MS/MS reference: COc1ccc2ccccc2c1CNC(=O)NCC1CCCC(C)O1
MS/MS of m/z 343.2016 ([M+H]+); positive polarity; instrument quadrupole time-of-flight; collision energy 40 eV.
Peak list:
74.0245 0.04
95.0861 0.28 <C7H11+>
112.1126 0.05 <C7H14N+>
113.0970 0.07 <C7H13O+>
115.0548 0.08 <C9H7+>
128.0623 0.03 <C10H8+>
129.0699 0.03 <C10H9+>
130.1231 0.20 <C7H16NO+>
141.0702 1.00 <C11H9+>
143.0858 0.08 <C11H11+>
156.1023 0.05 <C8H14NO2+>
171.0808 0.94 <C12H11O+>
Collision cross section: 182.0
